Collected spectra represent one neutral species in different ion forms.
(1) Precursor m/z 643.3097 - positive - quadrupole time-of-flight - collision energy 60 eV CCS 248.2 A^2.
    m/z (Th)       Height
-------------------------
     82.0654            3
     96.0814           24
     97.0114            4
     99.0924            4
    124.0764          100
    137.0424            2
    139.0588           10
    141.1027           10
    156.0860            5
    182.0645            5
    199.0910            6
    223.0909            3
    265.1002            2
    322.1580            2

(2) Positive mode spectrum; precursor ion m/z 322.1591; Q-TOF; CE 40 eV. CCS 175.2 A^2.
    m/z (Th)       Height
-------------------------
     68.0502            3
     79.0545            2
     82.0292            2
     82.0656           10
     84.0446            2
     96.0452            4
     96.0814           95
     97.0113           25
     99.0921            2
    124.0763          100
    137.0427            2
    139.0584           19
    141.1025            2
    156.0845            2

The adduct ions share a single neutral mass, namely 321.1512 from 643.3097 as [2M+H]+, 321.1518 from 322.1591 as [M+H]+.
Question: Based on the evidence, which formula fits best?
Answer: C16H23N3O2S
Question: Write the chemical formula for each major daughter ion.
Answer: from the [M+H]+ precursor, 139.0584 C8H11S+; 124.0763 C7H10NO+; 97.0113 C5H5S+; 96.0814 C6H10N+; 82.0656 C5H8N+
Question: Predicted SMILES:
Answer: c1(CC(C)CNC(=O)NC2CC(=O)N(C3CC3)C2)cccs1
